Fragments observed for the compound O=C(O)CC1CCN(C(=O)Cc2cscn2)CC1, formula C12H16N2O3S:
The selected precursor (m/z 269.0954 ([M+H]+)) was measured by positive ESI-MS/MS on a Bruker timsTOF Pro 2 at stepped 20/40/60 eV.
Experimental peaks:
- DOMINANT, above 30% of base peak: 82.066 [C5H8N+] / 98.007 [C4H4NS+] / 144.102 [C7H14NO2+] / 269.096 [C12H17N2O3S+]
- INTERMEDIATE, 5-30%: 70.996 / 83.050 [C5H7O+] / 126.092 [C7H12NO+]
- MINOR, below 5%: 251.086 [C12H15N2O2S+]
